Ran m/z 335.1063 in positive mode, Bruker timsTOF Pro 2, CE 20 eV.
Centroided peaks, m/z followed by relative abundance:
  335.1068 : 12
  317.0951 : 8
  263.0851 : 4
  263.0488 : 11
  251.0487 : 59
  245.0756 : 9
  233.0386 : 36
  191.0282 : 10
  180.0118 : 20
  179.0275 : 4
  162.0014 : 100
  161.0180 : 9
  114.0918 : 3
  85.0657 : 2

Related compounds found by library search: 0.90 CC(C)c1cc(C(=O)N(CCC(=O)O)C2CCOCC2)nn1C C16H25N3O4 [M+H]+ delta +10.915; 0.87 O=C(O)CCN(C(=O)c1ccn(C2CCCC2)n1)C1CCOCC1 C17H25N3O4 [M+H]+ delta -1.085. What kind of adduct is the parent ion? [M+H]+. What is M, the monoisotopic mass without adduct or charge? 334.0987. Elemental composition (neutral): C16H18N2O4S. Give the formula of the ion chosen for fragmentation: C16H19N2O4S+. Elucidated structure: O=C(O)CCN(C(=O)c1cccc2scnc12)C1CCOCC1.
